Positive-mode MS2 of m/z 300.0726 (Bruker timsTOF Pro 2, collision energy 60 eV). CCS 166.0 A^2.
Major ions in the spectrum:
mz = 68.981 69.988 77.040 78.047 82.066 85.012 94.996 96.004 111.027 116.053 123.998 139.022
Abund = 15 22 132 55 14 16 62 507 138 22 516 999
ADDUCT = [M+H]+
NEUTRAL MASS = 299.0650
FORMULA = C13H17NO3S2
GROUPS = carboxylic acid, amide, thioether, thiophene
SMILES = C(=O)(NC1(C(=O)O)CCSCC1)c1ccc(CC)s1
